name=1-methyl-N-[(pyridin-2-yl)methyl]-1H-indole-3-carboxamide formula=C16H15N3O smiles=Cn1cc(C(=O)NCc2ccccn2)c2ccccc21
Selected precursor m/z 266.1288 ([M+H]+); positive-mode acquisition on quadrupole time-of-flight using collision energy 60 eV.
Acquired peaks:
77.039 92
89.039 5
101.039 4
102.047 12
103.055 100
115.042 3
128.050 24
130.066 94
143.037 2
158.061 51
